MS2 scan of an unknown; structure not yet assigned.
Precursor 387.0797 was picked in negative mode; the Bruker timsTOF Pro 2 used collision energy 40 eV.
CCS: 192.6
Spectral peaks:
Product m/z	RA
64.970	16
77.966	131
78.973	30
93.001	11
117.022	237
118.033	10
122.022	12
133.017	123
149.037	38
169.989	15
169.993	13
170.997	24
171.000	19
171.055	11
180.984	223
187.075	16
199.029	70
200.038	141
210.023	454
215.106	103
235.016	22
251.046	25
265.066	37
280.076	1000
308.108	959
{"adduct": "[M-H]-", "neutral_mass": "388.0875", "precursor_ion": "C14H19N4O5S2-", "fragments": "308.108 C14H18N3O3S-, 280.076 C12H14N3O3S-, 265.066 C12H13N2O3S-, 210.023 C9H8NO3S-, 77.966 NO2S-", "formula": "C14H20N4O5S2", "rdbe": "7", "groups": "sulfone; tertiary amine; sulfonamide; benzene ring; piperazine", "smiles": "CCS(=O)(=O)c1ccc2oc(CN3CCN(S(N)(=O)=O)CC3)nc2c1"}
